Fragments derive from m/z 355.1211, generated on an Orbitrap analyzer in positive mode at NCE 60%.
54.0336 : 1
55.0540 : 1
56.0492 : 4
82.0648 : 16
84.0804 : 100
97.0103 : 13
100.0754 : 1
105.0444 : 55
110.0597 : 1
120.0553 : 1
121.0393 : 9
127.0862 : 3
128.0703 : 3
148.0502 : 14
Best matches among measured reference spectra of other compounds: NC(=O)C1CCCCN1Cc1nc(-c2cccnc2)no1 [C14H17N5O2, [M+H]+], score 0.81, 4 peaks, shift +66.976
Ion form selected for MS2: [M+H]+
Formula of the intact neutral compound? C18H18N4O2S
Assign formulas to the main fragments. 148.0502 C7H6N3O+; 105.0444 C6H5N2+; 97.0103 C5H5S+; 84.0804 C5H10N+; 82.0648 C5H8N+
Diagnostic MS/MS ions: 84.0804 = tetrahydropyridinium (piperidine type)
Annotated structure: O=C(Cc1ccsc1)N1CCCCC1c1nc(-c2ccncc2)no1
Record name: 1-{2-[3-(PYRIDIN-4-YL)-1,2,4-OXADIAZOL-5-YL]PIPERIDIN-1-YL}-2-(THIOPHEN-3-YL)ETHAN-1-ONE
